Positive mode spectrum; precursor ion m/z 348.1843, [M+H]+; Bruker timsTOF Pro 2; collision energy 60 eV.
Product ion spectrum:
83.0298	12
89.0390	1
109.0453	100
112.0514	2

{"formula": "C17H22FN5O2", "fragments": "109.0453 C7H6F+", "smiles": "Cn1cnn(CC(=O)NC2CCN(Cc3ccc(F)cc3)CC2)c1=O"}
